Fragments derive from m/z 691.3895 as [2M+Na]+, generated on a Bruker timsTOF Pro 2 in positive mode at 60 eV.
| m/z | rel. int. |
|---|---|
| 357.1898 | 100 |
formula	C17H26N4O3
fragments	357.1898 C17H26N4NaO3+
